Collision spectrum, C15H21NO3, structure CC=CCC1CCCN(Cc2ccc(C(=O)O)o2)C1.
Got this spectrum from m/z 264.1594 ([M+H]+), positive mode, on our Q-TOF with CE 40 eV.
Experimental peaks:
69.0344 [0.06], 79.0187 [0.42], 81.0343 [0.04], 97.0289 [0.40], 125.0238 [1.00], 140.1444 [0.03]
CCS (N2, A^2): 165.7
